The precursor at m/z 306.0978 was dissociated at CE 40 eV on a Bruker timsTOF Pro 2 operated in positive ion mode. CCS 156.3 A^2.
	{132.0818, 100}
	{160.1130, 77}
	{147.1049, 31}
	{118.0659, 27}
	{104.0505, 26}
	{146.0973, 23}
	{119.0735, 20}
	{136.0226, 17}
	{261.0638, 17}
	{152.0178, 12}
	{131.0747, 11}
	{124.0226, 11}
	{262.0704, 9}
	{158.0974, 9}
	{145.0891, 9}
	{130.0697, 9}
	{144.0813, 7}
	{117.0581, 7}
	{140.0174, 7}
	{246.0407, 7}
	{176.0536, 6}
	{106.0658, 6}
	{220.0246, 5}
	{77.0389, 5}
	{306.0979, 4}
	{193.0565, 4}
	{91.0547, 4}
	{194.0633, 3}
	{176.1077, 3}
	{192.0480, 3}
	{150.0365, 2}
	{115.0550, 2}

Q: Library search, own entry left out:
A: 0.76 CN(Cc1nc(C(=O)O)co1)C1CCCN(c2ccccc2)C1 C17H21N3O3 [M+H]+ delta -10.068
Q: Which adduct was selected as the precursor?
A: [M+H]+
Q: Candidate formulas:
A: C8H21ClN3O5P (-0.7 ppm), C13H17F2NO3S (+2.6 ppm), C8H13ClFN9O (-3.4 ppm), C14H16N3O3P (-7.9 ppm); 46 CHNOPSFCl formulas within 10 ppm
Q: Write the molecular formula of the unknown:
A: C13H17F2NO3S
Q: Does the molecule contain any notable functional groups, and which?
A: sulfone, aniline nitrogen, benzene ring, morpholine
Q: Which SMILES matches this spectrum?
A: CC1(C)CN(c2ccccc2S(=O)(=O)C(F)F)CCO1
